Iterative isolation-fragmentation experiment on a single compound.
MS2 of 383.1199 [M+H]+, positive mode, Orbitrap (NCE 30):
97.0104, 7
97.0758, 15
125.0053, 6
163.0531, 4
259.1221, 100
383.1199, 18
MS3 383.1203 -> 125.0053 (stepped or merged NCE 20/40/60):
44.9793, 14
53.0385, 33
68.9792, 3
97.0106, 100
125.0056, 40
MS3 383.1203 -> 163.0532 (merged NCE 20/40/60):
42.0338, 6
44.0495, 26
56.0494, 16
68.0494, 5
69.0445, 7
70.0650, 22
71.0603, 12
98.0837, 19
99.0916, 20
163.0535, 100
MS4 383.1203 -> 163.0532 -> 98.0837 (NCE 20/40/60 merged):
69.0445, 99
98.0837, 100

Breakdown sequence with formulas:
C16H23N4O3S2+ -(C10H18N4O2S)-> C6H5OS+
C16H23N4O3S2+ -(C11H12N2OS)-> C5H11N2O2S+ -(HO2S)-> C5H10N2+
formula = C16H22N4O3S2
smiles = Cc1nc(S(=O)(=O)N2CCCN(C(=O)Cc3cccs3)CC2)cn1C
